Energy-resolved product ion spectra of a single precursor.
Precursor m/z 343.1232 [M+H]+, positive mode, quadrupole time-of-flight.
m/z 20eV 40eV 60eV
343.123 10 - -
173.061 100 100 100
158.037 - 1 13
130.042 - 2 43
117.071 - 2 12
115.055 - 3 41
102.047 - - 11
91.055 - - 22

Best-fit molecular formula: C17H18N4O2S. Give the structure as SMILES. CCc1ccc2occ(C(=O)N3CCN(c4ncns4)CC3)c2c1. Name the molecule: 1-(5-ethyl-1-benzofuran-3-carbonyl)-4-(1,2,4-thiadiazol-5-yl)piperazine.
